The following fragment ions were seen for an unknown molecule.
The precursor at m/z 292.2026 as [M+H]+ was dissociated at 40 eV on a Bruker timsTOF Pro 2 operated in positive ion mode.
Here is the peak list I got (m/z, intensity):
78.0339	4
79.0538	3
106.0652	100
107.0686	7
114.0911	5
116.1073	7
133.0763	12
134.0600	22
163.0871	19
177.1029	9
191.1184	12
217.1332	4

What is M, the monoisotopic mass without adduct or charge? 291.1947. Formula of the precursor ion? C16H26N3O2+. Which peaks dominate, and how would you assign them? 191.1184 C11H15N2O+; 163.0871 C9H11N2O+; 134.0600 C8H8NO+; 133.0763 C8H9N2+; 106.0652 C7H8N+. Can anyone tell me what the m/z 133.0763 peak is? C8H9N2+. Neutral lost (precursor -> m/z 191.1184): C5H11NO. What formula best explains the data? C16H25N3O2. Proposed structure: CCc1cccnc1C(=O)N1CCCN(C(C)CO)CC1.
